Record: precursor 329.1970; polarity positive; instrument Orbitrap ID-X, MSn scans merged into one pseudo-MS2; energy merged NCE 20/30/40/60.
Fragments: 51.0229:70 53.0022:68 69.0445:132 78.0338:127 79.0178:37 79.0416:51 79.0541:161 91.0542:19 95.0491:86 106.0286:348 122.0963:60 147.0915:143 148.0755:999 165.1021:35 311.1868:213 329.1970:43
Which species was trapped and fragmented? [M+H]+
Provide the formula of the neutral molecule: C18H24N4O2
Annotated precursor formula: C18H25N4O2+
Write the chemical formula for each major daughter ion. 311.1868 C18H23N4O+, 148.0755 C9H10NO+, 147.0915 C9H11N2+, 106.0286 C6H4NO+, 95.0491 C6H7O+, 79.0541 C6H7+, 78.0338 C5H4N+, 69.0445 C3H5N2+
Rings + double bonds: 9
Top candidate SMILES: O=C(NC1CC(Cn2cccn2)CC1O)c1cc2n(c1)CCCC2
